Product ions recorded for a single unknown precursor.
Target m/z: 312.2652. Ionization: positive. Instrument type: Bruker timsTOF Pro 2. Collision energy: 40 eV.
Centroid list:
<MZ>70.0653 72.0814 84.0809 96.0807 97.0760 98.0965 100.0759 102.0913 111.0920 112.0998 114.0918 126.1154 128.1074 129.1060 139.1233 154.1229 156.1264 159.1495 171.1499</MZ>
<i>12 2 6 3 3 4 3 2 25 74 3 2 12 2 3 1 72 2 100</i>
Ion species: [M+H]+
Molecular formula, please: C17H33N3O2
Identify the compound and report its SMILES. C1CCCCC1NC(=O)CCN1CCN(CCOC)C(C)C1
